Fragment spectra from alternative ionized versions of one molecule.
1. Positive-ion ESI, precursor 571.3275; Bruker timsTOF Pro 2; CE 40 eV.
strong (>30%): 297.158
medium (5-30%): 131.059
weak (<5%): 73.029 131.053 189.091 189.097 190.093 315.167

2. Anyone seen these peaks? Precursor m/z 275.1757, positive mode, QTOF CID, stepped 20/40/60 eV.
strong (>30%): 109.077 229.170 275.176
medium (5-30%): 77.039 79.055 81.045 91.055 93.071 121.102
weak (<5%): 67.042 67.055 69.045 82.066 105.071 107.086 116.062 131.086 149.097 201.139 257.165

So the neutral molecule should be 274.1691 from 571.3275 as [2M+Na]+, 274.1684 from 275.1757 as [M+H]+.
1. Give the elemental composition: C16H22N2O2
2. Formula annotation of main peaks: from the [M+H]+ precursor, 229.170 C15H21N2+, 109.077 C6H9N2+, 93.071 C7H9+, 81.045 C4H5N2+, 79.055 C6H7+
3. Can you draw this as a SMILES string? O=C(O)C1(n2cc(C3CC3)cn2)CCCC2(CCC2)C1
